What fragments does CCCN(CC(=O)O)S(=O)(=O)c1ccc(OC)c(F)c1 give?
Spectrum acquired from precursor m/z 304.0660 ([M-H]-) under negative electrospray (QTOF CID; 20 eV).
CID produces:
| m/e | RA (%) |
| ----- | ----- |
| 125.0412 | 10 |
| 189.0026 | 100 |
| 246.0607 | 7 |
| 304.0685 | 9 |
